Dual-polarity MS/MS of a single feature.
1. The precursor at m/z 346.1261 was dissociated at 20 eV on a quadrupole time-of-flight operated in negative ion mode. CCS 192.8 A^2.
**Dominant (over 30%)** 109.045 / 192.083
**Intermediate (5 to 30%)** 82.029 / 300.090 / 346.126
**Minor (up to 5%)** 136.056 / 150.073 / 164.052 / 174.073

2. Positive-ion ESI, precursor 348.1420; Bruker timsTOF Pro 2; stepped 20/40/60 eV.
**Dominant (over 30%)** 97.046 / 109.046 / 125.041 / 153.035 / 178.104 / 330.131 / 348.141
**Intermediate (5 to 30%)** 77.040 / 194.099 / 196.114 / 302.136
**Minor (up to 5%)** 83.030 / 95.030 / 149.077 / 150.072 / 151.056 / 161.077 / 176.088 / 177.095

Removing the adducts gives 347.1334 from 346.1261 as [M-H]-, 347.1347 from 348.1420 as [M+H]+.
What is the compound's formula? C19H19F2NO3. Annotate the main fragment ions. from the [M-H]- precursor, 192.083 C11H11FNO-, 136.056 C8H7FN-, 109.045 C7H6F-, 82.029 C4H4NO-. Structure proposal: O=C(O)C(c1ccc(F)cc1)N1CCC(O)(Cc2ccc(F)cc2)C1.
